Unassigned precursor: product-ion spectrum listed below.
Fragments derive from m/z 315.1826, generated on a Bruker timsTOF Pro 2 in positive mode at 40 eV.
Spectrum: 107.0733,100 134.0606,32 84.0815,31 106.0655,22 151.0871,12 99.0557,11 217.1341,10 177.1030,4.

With [M+H]+ as the ion type, we get M = 315.1826 - 1.0073 = 314.1753.
27 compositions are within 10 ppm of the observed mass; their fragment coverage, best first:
C17H22N4O2 +3.3 ppm, 86%
C10H19FN10O +8.2 ppm, 86%
C14H23FN4O3 -0.3 ppm, 82%
Equal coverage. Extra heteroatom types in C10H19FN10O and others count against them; C17H22N4O2 stands (+3.3 ppm, RDBE 9).
Key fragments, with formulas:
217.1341 C13H17N2O+, loss of C4H6N2O
151.0871 C8H11N2O+, loss of C9H12N2O
134.0606 C8H8NO+, loss of C9H15N3O
107.0733 C7H9N+, loss of C10H14N3O2
106.0655 C7H8N+, loss of C10H15N3O2
99.0557 C4H7N2O+, loss of C13H16N2O
84.0815 C5H10N+, loss of C12H13N3O2
Pieces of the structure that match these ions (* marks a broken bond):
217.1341 *C1CCCC1NC(=O)Cc1cccnc1C
151.0871 *NC(=O)Cc1cccnc1C
134.0606 *C(=O)Cc1cccnc1C
107.0733 *Cc1cccnc1C
Which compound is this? N-[(1S,2R)-2-[(1-methyl-1H-pyrazol-4-yl)oxy]cyclopentyl]-2-(2-methylpyridin-3-yl)acetamide, C17H22N4O2, SMILES Cc1ncccc1CC(=O)NC1CCCC1Oc1cnn(C)c1.
